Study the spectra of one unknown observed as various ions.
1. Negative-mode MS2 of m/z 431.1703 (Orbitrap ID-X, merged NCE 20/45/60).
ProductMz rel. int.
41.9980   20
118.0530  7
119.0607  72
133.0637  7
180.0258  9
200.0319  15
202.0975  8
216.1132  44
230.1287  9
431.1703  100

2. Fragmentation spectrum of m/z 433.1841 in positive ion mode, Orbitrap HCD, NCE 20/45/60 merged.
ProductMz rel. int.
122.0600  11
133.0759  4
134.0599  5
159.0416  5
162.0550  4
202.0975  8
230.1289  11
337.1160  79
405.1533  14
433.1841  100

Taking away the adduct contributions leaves 432.1776 from 431.1703 as [M-H]-, 432.1768 from 433.1841 as [M+H]+.
{"formula": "C22H23F3N4O2", "fragments": "from the [M-H]- precursor, 230.1287 C13H16N3O-; 216.1132 C12H14N3O-; 202.0975 C11H12N3O-; 119.0607 C7H7N2-; 41.9980 CNO-", "smiles": "Cc1cc(-c2nnc(C3CCC3)o2)c(C)n1CC(=O)NCc1ccccc1C(F)(F)F"}
